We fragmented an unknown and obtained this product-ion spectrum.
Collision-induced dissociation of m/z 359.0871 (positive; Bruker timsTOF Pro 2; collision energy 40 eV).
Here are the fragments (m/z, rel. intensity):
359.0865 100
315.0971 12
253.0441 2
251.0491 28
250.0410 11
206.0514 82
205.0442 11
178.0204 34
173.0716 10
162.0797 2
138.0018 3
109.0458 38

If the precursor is [M+H]+, then M = 359.0871 - 1.0073 = 358.0798 Da.
Of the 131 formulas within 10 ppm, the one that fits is C18H15FN2O3S (+3.0 ppm, RDBE 12).
Subformula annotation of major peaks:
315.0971 C17H16FN2OS+, loss of carbon dioxide (CO2)
251.0491 C11H11N2O3S+, loss of C7H5F
250.0410 C11H10N2O3S+, loss of C7H6F
206.0514 C10H10N2OS+, loss of C8H6FO2
109.0458 C7H6F+, loss of C11H10N2O3S; fluorobenzyl
Which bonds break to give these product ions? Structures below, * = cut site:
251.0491 *OC(=O)c1sc2nc3n(c(=O)c2c1C)CCC3
250.0410 *OC(=O)c1sc2nc3n(c(=O)c2c1C)CCC3
206.0514 *c1sc2nc3n(c(=O)c2c1C)CCC3
109.0458 *Cc1ccccc1F
Identified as Cc1c(C(=O)OCc2ccccc2F)sc2nc3n(c(=O)c12)CCC3 (molecular formula C18H15FN2O3S).
